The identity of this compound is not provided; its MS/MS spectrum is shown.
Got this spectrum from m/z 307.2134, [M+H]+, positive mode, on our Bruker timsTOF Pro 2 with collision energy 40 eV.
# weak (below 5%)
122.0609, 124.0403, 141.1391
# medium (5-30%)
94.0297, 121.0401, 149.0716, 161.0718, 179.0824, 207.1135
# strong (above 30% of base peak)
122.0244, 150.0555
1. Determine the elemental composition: C16H26N4O2
2. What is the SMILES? CCOc1ncccc1C(=O)NCC(C)N1CCN(C)CC1
